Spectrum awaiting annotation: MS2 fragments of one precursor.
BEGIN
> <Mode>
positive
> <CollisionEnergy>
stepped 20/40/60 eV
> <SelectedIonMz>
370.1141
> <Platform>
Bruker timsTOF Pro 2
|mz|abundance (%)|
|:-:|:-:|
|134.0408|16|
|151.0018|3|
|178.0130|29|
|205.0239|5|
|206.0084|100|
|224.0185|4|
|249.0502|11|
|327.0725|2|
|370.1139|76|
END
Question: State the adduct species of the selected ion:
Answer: [M+H]+
Question: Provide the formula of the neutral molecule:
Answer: C18H16FN5OS
Question: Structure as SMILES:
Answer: O=C(c1csc(-c2ccc(F)cc2)n1)N1CCN(c2cnccn2)CC1
